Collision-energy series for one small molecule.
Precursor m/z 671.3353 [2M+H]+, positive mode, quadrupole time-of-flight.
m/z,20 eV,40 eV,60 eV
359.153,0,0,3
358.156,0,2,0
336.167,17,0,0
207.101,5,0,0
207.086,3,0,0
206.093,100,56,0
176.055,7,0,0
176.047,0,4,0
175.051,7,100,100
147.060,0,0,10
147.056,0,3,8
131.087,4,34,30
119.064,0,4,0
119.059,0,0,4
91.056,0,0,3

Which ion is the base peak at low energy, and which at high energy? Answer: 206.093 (C10H12N3O2+) and 175.051 (C9H7N2O2+), respectively.
1. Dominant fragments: 206.093 C10H12N3O2+; 175.051 C9H7N2O2+; 131.087 C10H11+
2. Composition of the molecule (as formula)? C20H21N3O2
3. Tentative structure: Cc1ccn(CC(=O)N(C)C2CCCc3ccccc32)c(=O)c1C#N
